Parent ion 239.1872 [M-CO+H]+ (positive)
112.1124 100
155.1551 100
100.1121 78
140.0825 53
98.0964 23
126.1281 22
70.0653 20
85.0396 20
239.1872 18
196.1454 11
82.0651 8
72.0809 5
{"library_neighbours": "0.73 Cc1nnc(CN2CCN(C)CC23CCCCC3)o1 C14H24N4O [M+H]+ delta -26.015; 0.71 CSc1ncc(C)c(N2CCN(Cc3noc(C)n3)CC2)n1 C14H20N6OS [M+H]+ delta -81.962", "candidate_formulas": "C13H22N4O2 (+2.1 ppm), C10H23FN4O3 (-2.2 ppm), C11H27N2O3P (-4.1 ppm), C8H23ClN8 (+5.3 ppm); 6 CHNOPSFCl formulas within 10 ppm", "formula": "C13H22N4O2", "groups": "lactam; tertiary amine", "smiles": "Cc1nnc(CN2CCCNC(=O)C2CC(C)C)o1", "instrument": "Bruker timsTOF Pro 2", "collision_energy": "stepped 20/40/60 eV", "ccs": "154.5"}
